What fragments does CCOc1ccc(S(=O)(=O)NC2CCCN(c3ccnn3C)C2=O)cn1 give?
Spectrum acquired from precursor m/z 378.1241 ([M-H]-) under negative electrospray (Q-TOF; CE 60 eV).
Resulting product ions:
122.061:999 173.003:312 186.023:210 93.022:174 201.034:141 108.033:127 76.020:122 96.057:121 94.030:73 120.045:55 156.984:44 81.034:43 77.966:42 157.993:28
CCS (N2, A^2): 190.5
